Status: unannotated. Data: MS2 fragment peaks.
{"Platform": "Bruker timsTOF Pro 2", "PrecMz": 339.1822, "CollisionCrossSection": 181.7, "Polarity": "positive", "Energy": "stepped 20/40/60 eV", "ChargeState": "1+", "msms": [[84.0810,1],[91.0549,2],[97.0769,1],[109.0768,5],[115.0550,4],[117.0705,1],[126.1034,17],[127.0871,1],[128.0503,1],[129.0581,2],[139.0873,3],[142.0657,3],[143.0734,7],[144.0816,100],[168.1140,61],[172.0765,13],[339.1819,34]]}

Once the [M+H]+ adduct is accounted for, M = 339.1822 - 1.0073 = 338.1749 Da.
Neutral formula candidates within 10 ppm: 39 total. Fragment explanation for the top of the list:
C16H23FN4O3 -1.5 ppm, 100%
C19H22N4O2 +1.9 ppm, 100%
C12H19FN10O +6.5 ppm, 100%
Candidate C19H22N4O2 preferred (+1.9 ppm, RDBE 11); candidates such as C16H23FN4O3 achieve the same coverage only with more heteroatom kinds.
Assigned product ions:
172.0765 C11H10NO+, loss of C8H13N3O
168.1140 C8H14N3O+, loss of C11H9NO
144.0816 C10H10N+, loss of C9H13N3O2
143.0734 C10H9N+, loss of C9H14N3O2
142.0657 C10H8N+, loss of C9H15N3O2
139.0873 C7H11N2O+, loss of C12H12N2O
126.1034 C6H12N3+, loss of C13H11NO2
115.0550 C9H7+, loss of C10H16N4O2
109.0768 C6H9N2+, loss of C13H14N2O2
This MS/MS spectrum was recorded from Cc1ccc2c(CC(=O)N3CCCC(c4noc(C)n4)C3)c[nH]c2c1, which has the formula C19H22N4O2.
